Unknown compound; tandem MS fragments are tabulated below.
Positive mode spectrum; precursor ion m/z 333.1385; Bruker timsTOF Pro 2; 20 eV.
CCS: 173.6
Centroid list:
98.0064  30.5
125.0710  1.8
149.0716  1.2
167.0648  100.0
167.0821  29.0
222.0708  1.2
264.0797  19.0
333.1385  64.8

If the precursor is [M+H]+, then M = 333.1385 - 1.0073 = 332.1312 Da.
Mass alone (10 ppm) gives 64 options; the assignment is C16H20N4O2S, error +1.6 ppm, RDBE 9.
Main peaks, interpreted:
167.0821 C8H11N2O2+, loss of C8H10N2S
167.0648 C8H11N2S+, loss of C8H10N2O2
98.0064 C4H4NS+, loss of C12H17N3O2
Rough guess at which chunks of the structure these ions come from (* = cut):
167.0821 *Oc1ccnc(CNC(C)=O)c1
167.0648 *C1CCN(Cc2cncs2)C1
98.0064 *Cc1cncs1
Answer: C16H20N4O2S, CC(=O)NCc1cc(OC2CCN(Cc3cncs3)C2)ccn1
